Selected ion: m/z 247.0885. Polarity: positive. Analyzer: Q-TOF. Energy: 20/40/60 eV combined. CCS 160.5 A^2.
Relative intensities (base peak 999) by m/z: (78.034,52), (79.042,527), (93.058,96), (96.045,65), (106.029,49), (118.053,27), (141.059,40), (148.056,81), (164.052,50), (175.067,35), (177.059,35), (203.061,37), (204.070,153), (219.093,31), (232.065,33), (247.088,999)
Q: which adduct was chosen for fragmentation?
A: [M+H]+
Q: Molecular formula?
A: C13H11FN2O2
Q: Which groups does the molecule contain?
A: amide; methoxy; benzene ring; pyridine; aryl fluoride
Q: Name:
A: N-(4-fluoro-3-methoxyphenyl)pyridine-4-carboxamide
Q: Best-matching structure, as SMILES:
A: COc1cc(NC(=O)c2ccncc2)ccc1F
